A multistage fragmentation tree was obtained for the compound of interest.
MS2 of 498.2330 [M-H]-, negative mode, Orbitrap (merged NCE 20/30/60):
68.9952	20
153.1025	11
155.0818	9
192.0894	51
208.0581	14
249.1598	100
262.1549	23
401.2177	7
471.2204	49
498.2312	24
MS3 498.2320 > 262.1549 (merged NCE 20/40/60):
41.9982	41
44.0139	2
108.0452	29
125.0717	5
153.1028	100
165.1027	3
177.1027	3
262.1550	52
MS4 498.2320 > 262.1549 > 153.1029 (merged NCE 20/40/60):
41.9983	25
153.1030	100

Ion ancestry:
C23H31F3N5O4- -(C9H11F3N2O2)-> C14H20N3O2- -(C6H7NO)-> C8H13N2O-
Empirical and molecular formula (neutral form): C23H32F3N5O4
SMILES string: CC(C)(C)C(NC(=O)C(F)(F)F)C(=O)N1CC2C(C1C(=O)NC(C#N)CC1CCNC1=O)C2(C)C
Proposed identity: Nirmatrelvir
